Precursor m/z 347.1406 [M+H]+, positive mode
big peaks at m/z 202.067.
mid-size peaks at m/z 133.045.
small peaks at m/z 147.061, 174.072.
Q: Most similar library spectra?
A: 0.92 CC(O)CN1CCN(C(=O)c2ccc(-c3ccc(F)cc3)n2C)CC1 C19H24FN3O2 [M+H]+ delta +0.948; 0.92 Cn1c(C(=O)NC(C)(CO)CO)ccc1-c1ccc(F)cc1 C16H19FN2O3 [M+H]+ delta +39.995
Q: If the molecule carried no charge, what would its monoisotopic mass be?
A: 346.1329
Q: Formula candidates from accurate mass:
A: C18H25ClF2S (-0.1 ppm), C20H23ClO3 (-0.7 ppm), C12H27ClN2O5S (+1.2 ppm), C18H19FN2O4 (+1.3 ppm); 80 CHNOPSFCl formulas within 10 ppm
Q: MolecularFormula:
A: C18H19FN2O4
Q: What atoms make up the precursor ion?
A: C18H20FN2O4+
Q: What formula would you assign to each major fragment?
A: 202.067 C12H9FNO+
Q: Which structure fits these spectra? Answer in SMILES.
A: C1CN(C(=O)c2ccc(-c3ccc(F)cc3)n2C)CC(C)(C(=O)O)O1
Q: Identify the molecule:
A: 4-[5-(4-fluorophenyl)-1-methyl-1H-pyrrole-2-carbonyl]-2-methylmorpholine-2-carboxylic acid
Q: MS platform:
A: Bruker timsTOF Pro 2
Q: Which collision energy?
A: 40 eV
Q: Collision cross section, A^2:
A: 179.3
